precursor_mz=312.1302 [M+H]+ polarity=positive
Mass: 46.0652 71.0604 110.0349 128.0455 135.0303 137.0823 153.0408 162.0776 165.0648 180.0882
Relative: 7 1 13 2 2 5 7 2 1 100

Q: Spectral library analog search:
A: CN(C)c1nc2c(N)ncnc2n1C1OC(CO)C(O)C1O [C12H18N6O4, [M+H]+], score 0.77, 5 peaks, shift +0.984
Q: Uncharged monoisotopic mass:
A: 311.1230
Q: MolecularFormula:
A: C12H17N5O5
Q: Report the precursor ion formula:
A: C12H18N5O5+
Q: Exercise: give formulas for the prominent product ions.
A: 180.0882 C7H10N5O+, 46.0652 C2H8N+
Q: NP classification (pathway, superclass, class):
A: Carbohydrates > Nucleosides
Q: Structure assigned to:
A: N,N-Dimethylguanosine
Q: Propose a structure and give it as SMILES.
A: CN(C)c1nc(=O)c2ncn(C3OC(CO)C(O)C3O)c2[nH]1
Q: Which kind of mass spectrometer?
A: Orbitrap ID-X
Q: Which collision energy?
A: NCE 15/20/60 merged
